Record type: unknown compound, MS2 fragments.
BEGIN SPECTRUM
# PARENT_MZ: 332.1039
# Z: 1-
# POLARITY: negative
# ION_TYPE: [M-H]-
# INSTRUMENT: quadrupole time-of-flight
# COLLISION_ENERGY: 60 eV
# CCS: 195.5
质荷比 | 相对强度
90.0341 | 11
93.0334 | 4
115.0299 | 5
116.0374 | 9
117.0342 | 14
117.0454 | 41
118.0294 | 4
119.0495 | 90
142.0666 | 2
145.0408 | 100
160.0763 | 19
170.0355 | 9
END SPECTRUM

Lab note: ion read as [M-H]-, so M = 332.1039 + 1.0073 = 333.1112 Da.
70 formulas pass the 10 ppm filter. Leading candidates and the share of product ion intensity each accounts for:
C19H15N3O3 -0.5 ppm, 100%
C11H19N5O5S +1.5 ppm, 100%
C14H16ClN7O +2.1 ppm, 100%
C12H15N9OS -2.6 ppm, 100%
C13H16N7O2P +2.6 ppm, 100%
Tied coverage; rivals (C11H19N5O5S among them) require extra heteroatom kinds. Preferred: C19H15N3O3, -0.5 ppm, RDBE 14.
Identify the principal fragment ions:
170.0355 C9H4N3O-, loss of C10H10O2
160.0763 C10H10NO-, loss of C9H4N2O2
145.0408 C8H5N2O-, loss of C11H9NO2
119.0495 C8H7O-, loss of C11H7N3O2
117.0454 C7H5N2-, loss of C12H9NO3
117.0342 C8H5O-, loss of C11H9N3O2
115.0299 C7H3N2-, loss of C12H11NO3
Possible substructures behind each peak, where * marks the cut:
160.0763 *NC(C)c1cc2ccccc2o1
145.0408 *c1n[nH]c2ccccc2c1=O
119.0495 *c1cc2ccccc2o1
117.0342 *c1cc2ccccc2o1
Final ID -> CC(NC(=O)c1n[nH]c2ccccc2c1=O)c1cc2ccccc2o1 | C19H15N3O3
